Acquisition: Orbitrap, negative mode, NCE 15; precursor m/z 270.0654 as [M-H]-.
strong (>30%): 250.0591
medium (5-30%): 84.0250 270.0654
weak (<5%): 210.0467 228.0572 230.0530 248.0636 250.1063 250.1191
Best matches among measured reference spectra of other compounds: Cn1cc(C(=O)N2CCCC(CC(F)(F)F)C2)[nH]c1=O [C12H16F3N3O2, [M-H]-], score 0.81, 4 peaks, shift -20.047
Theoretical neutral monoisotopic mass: 271.0733
Neutral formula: C12H9F4N3
Which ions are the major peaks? 250.0591 C12H7F3N3-; 230.0530 C12H6F2N3-; 210.0467 C12H5FN3-; 84.0250 C4H3FN-
Total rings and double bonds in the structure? 8
2D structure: Fc1ccc2ncnc(NC3CC3C(F)(F)F)c2c1
